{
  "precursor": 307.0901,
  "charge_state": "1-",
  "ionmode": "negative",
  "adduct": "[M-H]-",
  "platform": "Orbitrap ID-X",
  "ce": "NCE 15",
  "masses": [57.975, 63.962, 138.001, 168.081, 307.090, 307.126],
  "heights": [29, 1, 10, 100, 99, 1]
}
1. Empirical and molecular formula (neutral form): C18H16N2OS
2. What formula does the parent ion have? C18H15N2OS-
3. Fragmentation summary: 168.081 C12H10N-; 138.001 C6H4NOS-; 57.975 CNS-
4. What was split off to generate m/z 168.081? C6H5NOS
5. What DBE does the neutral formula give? 12
6. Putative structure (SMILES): S=C(NCc1ccco1)Nc1ccc(-c2ccccc2)cc1
